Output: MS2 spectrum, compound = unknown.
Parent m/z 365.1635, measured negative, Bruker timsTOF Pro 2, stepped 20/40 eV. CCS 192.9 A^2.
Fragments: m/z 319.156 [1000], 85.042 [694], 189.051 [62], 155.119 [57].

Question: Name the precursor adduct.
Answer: [M+HCOO]-
Question: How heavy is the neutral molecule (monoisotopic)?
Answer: 320.1649
Question: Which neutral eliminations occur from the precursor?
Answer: CH2O2 (formic acid from the adduct) to 319.156
Question: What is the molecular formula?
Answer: C16H21FN4O2
Question: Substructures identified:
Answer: urea; benzene ring; aryl fluoride
Question: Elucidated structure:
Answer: n1oc(C(C)NC(=O)NC(C)C(C)C)nc1-c1ccc(F)cc1
